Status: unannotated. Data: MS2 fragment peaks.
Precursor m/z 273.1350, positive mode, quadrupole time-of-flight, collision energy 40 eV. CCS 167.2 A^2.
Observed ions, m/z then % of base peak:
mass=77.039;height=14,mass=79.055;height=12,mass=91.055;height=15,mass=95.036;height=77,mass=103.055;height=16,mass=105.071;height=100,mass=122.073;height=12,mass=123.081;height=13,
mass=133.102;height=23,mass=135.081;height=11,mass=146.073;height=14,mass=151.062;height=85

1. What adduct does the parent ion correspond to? [M+H]+
2. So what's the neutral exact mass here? 272.1273
3. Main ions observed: 151.062 C6H7N4O+, 133.102 C10H13+, 105.071 C8H9+, 103.055 C8H7+, 95.036 C3H3N4+
4. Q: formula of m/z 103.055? C8H7+
5. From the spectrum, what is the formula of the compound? C14H16N4O2
6. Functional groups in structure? alcohol, nitrile, benzene ring
7. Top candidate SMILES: Cc1cc(C)cc(OCC(O)Cn2cnc(C#N)n2)c1
8. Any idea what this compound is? 1-[3-(3,5-dimethylphenoxy)-2-hydroxypropyl]-1H-1,2,4-triazole-3-carbonitrile
